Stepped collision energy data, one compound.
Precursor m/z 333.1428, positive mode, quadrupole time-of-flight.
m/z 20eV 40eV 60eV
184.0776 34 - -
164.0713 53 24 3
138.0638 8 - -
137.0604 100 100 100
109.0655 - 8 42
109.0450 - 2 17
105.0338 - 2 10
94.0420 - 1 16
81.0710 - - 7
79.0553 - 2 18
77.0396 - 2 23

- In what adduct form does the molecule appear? [M+H]+
- Interpreted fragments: 109.0450 C7H6F+
- Determine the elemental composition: C15H19F3N2O3
- Annotation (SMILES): COc1ccc(OC(F)F)c(CNC(=O)NC2CCCC2F)c1
